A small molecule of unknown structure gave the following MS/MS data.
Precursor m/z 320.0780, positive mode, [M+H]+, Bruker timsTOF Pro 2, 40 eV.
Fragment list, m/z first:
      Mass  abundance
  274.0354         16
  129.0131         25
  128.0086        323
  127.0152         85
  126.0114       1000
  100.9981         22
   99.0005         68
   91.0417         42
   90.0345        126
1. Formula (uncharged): C13H13ClF3N3O
2. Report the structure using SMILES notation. OCCCc1cn(Cc2ccc(Cl)cn2)nc1C(F)(F)F
3. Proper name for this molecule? 3-{1-[(5-chloropyridin-2-yl)methyl]-3-(trifluoromethyl)-1H-pyrazol-4-yl}propan-1-ol
